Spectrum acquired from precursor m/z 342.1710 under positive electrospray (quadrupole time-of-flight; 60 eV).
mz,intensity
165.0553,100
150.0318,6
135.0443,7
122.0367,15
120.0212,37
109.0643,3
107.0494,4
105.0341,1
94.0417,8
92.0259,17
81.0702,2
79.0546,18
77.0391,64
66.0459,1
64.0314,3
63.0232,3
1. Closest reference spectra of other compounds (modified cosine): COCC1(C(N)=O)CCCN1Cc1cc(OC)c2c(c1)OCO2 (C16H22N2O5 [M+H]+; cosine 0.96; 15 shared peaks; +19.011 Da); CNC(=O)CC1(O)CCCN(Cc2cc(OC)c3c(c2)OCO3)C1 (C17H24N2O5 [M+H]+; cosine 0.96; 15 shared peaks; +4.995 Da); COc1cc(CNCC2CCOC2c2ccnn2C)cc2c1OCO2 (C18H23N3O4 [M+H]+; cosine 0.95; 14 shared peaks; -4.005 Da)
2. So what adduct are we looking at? [M+H]+
3. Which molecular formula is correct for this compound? C20H23NO4
4. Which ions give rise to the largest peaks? 165.0553 C9H9O3+, 120.0212 C7H4O2+, 77.0391 C6H5+
5. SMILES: COc1cc(CNCC2CCOC2c2ccccc2)cc2c1OCO2
